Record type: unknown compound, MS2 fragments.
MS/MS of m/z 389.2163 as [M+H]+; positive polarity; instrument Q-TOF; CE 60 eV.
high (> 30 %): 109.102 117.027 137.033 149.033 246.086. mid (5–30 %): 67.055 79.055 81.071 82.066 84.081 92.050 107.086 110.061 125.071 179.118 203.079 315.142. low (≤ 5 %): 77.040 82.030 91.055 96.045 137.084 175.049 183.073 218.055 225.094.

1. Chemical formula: C18H27F3N4O2
2. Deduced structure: N1(C(=O)NC2CC(C)(C)OC2(C)C)CCC(n2ccc(C(F)(F)F)n2)CC1
